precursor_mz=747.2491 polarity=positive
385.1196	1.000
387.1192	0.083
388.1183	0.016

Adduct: [2M+Na]+. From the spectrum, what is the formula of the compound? C18H22N2O4S. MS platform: Bruker timsTOF Pro 2. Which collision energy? 20 eV. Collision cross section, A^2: 268.1.
